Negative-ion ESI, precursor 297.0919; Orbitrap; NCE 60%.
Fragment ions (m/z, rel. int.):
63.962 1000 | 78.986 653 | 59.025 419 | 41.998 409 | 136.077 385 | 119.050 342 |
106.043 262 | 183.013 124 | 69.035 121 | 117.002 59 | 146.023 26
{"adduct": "[M-H]-", "neutral_mass": "298.0987", "diagnostic_ions": "41.998 = cyanate", "formula": "C13H18N2O4S", "rdbe": "6", "groups": "phenol; urea; benzene ring", "smiles": "C1CC(NC(=O)NCCc2ccc(O)cc2)CS1(=O)=O"}
